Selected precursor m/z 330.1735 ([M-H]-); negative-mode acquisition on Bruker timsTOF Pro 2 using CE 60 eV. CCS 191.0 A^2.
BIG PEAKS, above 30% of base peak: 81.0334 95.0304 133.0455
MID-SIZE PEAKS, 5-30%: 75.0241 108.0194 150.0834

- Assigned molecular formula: C17H22FN5O
- Inferred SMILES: CN(C)CCn1cc(NC(=O)NC2CCc3cc(F)ccc32)cn1
